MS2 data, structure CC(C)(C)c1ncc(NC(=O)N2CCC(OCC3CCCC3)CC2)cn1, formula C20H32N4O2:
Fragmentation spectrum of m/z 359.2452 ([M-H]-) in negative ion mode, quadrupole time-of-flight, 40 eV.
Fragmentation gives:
359.2450=1.000
176.0829=0.923
150.1035=0.266
161.0597=0.188
259.1566=0.157
97.0651=0.149
343.2141=0.052
99.0808=0.047
178.0988=0.042
344.2206=0.028
160.0514=0.027
205.1098=0.021
